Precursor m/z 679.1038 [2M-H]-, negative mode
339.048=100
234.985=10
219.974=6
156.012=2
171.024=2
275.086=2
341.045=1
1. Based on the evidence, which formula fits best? C14H16N2O4S2
2. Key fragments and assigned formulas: 234.985 C6H7N2O4S2-; 219.974 C6H6NO4S2-
3. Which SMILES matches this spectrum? Cc1ccc(CNS(=O)(=O)c2cccc(S(N)(=O)=O)c2)cc1
4. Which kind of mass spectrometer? Bruker timsTOF Pro 2
5. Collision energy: stepped 20/40/60 eV
6. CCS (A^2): 233.8
